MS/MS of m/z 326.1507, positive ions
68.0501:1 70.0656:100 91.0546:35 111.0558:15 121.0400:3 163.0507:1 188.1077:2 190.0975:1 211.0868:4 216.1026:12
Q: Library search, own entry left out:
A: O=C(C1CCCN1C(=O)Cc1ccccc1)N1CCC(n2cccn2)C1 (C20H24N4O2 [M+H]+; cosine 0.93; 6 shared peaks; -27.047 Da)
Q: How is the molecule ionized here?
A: [M+H]+
Q: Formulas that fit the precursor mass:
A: C18H19N3O3 (+2.4 ppm), C12H24ClN3O5 (+9.1 ppm), C16H18F3N3O (+9.9 ppm); 39 CHNOPSFCl formulas within 10 ppm
Q: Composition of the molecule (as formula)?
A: C18H19N3O3
Q: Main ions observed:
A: 111.0558 C5H7N2O+, 91.0546 C7H7+, 70.0656 C4H8N+
Q: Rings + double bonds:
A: 11
Q: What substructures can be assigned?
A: amide; benzene ring; pyridine; pyrrolidine
Q: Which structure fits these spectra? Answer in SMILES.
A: O=C(Nc1ncccc1O)C1CCCN1C(=O)Cc1ccccc1
Q: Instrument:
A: Bruker timsTOF Pro 2
Q: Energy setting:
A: 40 eV
Q: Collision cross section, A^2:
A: 173.7
